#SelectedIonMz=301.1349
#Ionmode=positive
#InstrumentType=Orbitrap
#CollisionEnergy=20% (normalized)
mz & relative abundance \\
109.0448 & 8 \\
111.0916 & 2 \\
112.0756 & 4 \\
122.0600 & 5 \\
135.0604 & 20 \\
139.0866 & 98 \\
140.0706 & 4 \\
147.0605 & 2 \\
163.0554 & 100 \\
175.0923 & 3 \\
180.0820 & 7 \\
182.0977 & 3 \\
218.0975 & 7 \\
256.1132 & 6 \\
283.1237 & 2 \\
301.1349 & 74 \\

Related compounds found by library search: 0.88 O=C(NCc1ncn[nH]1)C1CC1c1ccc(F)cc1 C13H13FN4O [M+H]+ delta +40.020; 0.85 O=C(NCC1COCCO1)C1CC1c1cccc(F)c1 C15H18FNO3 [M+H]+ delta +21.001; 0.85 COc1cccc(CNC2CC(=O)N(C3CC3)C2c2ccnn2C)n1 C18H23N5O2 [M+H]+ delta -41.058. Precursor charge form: [M+H]+. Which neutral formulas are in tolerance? C17H17FN2O2 (+0.7 ppm), C19H21ClO (-1.6 ppm), C11H23Cl2FN4 (-2.5 ppm), C14H21ClF4 (+2.8 ppm); 18 CHNOPSFCl formulas within 5 ppm. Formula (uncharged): C17H17FN2O2. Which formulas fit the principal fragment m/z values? 163.0554 C10H8FO+; 139.0866 C7H11N2O+; 135.0604 C9H8F+. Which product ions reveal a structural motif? 109.0448 = fluorobenzyl. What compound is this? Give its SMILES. O=C(Nc1noc2c1CCCC2)C1CC1c1ccc(F)cc1. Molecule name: 2-(4-fluorophenyl)-N-(4,5,6,7-tetrahydro-1,2-benzoxazol-3-yl)cyclopropane-1-carboxamide.
